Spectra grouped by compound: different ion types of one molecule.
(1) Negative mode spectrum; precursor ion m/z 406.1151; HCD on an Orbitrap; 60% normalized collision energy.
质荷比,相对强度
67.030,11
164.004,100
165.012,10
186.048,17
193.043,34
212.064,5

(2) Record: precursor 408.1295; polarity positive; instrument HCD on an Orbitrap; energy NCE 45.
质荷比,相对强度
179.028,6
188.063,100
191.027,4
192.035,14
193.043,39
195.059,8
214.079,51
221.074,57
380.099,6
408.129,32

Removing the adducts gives 407.1224 from 406.1151 as [M-H]-; 407.1222 from 408.1295 as [M+H]+.
- Which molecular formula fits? C18H19F2N5O2S
- Label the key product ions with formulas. from the [M-H]- precursor, 212.064 C9H8F2N3O-, 67.030 C3H3N2-
- Structure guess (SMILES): CCOc1cccc2sc(N3CCN(c4nc(C(F)F)cc(=O)[nH]4)CC3)nc12
